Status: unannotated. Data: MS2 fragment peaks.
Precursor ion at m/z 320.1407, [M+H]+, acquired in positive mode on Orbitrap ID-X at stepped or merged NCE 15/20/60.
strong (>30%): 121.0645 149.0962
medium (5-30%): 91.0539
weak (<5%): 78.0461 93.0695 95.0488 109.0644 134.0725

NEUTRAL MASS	319.1339
PRECURSOR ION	C18H23ClNO2+
FRAGMENTS	149.0962 C10H13O+, 121.0645 C8H9O+, 109.0644 C7H9O+, 91.0539 C7H7+
DIAGNOSTIC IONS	91.0539 = benzyl/tropylium
FORMULA	C18H22ClNO2
RDBE	8
GROUPS	alcohol; methoxy; secondary amine; benzene ring; aryl chloride
SMILES	CCC(NCC(O)c1ccc(Cl)cc1)c1ccc(OC)cc1
